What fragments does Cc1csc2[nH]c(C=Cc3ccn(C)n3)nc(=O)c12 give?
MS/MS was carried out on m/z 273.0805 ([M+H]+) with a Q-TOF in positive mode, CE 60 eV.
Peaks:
107.061 | 1.00 / 134.072 | 0.74 / 80.050 | 0.55 / 85.011 | 0.41 / 68.050 | 0.37 / 119.048 | 0.29 / 140.017 | 0.28 / 66.034 | 0.27
